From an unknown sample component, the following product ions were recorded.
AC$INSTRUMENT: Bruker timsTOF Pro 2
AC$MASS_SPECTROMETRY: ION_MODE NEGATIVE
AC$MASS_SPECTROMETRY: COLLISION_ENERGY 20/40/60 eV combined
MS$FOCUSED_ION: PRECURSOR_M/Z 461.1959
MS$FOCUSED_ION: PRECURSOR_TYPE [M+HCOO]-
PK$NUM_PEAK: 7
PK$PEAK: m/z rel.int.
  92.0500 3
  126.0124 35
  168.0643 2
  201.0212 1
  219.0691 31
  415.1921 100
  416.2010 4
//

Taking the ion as [M+HCOO]-, the neutral mass is 461.1959 - 44.9982 = 416.1977 Da.
formula_candidates=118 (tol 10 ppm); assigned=C22H29ClN4O2; error=-0.5 ppm; rdbe=10
Product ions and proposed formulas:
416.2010 C22H29ClN4O2-, loss of CHO2
415.1921 C22H28ClN4O2-, loss of formic acid from the adduct (CH2O2)
219.0691 C12H12ClN2-, loss of C11H18N2O4
The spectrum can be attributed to 1-(3-chlorophenyl)-N-[1-(2-methylpropanoyl)piperidin-4-yl]-5-(propan-2-yl)-1H-pyrazole-4-carboxamide, C22H29ClN4O2, C1CC(NC(=O)c2cnn(-c3cccc(Cl)c3)c2C(C)C)CCN1C(=O)C(C)C.
